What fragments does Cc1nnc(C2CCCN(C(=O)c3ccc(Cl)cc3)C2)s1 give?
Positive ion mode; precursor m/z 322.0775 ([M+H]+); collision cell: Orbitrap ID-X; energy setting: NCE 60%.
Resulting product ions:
peak_mz, Height, Ion
138.9943, 1000, C7H4ClO+
167.0637, 204, C8H11N2S+
139.0053, 135, 
129.0099, 68, 
126.0369, 33, C6H8NS+
152.0401, 29, C7H8N2S+
